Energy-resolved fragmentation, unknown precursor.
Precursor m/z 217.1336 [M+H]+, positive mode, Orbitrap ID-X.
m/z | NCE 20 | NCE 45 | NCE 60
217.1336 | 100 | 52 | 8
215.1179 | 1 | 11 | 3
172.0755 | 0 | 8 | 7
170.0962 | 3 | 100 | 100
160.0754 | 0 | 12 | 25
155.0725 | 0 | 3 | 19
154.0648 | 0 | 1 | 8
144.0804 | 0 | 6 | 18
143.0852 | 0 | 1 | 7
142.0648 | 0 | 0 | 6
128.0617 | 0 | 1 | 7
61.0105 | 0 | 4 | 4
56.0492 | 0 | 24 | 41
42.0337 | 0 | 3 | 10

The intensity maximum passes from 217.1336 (C13H17N2O+) at low energy to 170.0962 (C12H12N+) at high energy.
1. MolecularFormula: C13H16N2O
2. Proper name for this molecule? 6-Methylspiro[indoline-3,4'-piperidin]-2-one
3. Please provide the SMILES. N1CCC2(CC1)C(=O)Nc1cc(C)ccc12
